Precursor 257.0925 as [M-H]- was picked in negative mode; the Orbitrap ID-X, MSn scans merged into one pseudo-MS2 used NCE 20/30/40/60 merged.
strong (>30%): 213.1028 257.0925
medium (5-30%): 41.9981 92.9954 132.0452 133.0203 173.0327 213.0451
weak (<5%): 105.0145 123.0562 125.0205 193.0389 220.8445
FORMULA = C14H14N2O3
SMILES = Cc1cc(NC(=O)c2cccn2C)ccc1C(=O)O
